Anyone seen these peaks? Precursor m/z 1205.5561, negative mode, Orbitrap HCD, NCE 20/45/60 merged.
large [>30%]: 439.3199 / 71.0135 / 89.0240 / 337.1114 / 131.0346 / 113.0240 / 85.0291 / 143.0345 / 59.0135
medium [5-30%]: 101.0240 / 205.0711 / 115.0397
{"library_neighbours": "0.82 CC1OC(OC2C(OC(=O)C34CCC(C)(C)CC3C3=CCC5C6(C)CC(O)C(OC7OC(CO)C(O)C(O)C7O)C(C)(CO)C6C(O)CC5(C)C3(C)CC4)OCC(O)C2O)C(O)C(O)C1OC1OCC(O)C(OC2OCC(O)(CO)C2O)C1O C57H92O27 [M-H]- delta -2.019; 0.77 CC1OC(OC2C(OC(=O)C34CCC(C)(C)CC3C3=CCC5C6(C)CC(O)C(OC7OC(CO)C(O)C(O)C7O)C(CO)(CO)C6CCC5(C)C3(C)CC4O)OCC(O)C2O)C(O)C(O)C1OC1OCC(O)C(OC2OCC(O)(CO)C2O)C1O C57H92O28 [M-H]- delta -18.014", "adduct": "[M-H]-", "formula": "C57H90O27", "diagnostic_ions": "113.0240 = hexuronic-acid or hexose ring fragment, 59.0135 = acetate or sugar cross-ring ion", "class": "Prenol lipids / Terpene glycosides", "groups": "carboxylic acid, ester, alcohol, glycoside", "smiles": "CC1OC(OC2C(OC(=O)C34CCC(C)(C)CC3C3=CCC5C6(C)CC(O)C(OC7OC(CO)C(O)C(O)C7OC7OCC(O)C(O)C7O)C(C)(C(=O)O)C6CCC5(C)C3(C)CC4)OCC(O)C2O)C(O)C(O)C1OC1OCC(O)C(O)C1O"}
